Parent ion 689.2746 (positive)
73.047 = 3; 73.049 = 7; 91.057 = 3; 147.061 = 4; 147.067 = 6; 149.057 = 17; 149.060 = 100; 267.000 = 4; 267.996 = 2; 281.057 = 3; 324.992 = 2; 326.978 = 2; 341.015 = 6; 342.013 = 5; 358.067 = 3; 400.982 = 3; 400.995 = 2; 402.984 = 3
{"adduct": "[2M+H]+", "formula": "C16H19F3N2O3", "precursor_ion": "C32H39F6N4O6+", "groups": "amide; lactam; methoxy; benzene ring; trifluoromethyl", "smiles": "COc1cc(C(=O)N(C)C2CCN(CC(F)(F)F)C2=O)ccc1C", "name": "3-methoxy-N,4-dimethyl-N-[2-oxo-1-(2,2,2-trifluoroethyl)pyrrolidin-3-yl]benzamide", "instrument": "Bruker timsTOF Pro 2", "collision_energy": "60 eV", "ccs": "239.3"}
